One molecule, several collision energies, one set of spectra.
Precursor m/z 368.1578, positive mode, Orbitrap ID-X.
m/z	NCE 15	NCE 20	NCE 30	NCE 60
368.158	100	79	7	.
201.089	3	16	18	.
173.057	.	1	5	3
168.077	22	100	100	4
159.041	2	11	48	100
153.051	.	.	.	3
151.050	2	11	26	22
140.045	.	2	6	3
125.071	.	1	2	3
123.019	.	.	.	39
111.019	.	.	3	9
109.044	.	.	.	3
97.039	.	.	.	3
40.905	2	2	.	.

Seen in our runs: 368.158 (C18H21F3N3O2+) tops the low-energy scan, 159.041 (C8H6F3+) tops the high-energy scan.
What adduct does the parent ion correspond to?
[M+H]+
Which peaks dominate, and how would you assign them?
201.089 C11H12F3+; 168.077 C7H10N3O2+; 159.041 C8H6F3+; 151.050 C7H7N2O2+; 123.019 C5H3N2O2+
Proposed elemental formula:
C18H20F3N3O2
Enter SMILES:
CC(C)C(NC(=O)c1cnn2c1OCCC2)c1cccc(C(F)(F)F)c1
